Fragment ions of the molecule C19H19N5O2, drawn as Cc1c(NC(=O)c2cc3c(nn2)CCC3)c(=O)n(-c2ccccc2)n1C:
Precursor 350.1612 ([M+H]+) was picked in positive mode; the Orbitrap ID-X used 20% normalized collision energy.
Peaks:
MZ  RelativeIntensity  Ion
56.049  22
83.060  103  C4H7N2+
121.076  62  C7H9N2+
165.066  20
186.103  38  C11H12N3+
229.109  156
332.151  29  C19H18N5O+
350.161  1000  C19H20N5O2+
